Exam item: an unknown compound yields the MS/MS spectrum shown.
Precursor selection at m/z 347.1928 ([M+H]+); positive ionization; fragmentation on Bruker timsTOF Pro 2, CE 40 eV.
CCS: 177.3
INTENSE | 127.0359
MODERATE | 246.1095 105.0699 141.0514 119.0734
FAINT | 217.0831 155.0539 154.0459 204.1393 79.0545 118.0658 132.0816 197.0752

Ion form [M+H]+; neutral M computed as 347.1928 - 1.0073 = 346.1855.
Taking C20H24F2N2O from the 39 candidates at 10 ppm (-0.4 ppm error, RDBE 9).
Breaking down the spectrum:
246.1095 C15H14F2N+, loss of C5H11NO
217.0831 C14H11F2+, loss of C6H14N2O
155.0539 C8H7F2N+, loss of C12H18NO
141.0514 C8H7F2+, loss of C12H18N2O
127.0359 C7H5F2+, loss of C13H20N2O
119.0734 C8H9N+, loss of C12H16F2NO
105.0699 C8H9+, loss of C12H16F2N2O
Cleaved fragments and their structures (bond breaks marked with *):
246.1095 *Cc1ccc(CNCc2ccc(F)cc2F)cc1
155.0539 *CNCc1ccc(F)cc1F
127.0359 *Cc1ccc(F)cc1F
105.0699 *Cc1ccc(C*)cc1
The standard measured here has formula C20H24F2N2O and structure OC1CCN(Cc2ccc(CNCc3ccc(F)cc3F)cc2)CC1.
